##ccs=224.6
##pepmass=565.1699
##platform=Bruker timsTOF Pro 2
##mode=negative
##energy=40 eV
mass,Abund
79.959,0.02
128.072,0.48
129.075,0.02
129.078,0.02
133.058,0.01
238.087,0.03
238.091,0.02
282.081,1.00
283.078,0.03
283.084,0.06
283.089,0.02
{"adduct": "[2M-H]-", "formula": "C13H17NO4S", "precursor_ion": "C26H33N2O8S2-", "smiles": "O=C(O)C1CCN(S(=O)(=O)Cc2ccccc2)CC1"}
